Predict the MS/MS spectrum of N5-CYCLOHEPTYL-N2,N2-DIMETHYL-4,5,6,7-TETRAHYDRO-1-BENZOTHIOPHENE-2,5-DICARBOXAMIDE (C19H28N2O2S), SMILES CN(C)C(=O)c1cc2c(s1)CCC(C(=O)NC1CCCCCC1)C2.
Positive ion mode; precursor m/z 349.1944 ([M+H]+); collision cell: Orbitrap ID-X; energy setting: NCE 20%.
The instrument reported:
large: m/z 253.100,349.194
medium: m/z 72.044,114.127,208.079
small: m/z 236.074,262.126,304.137
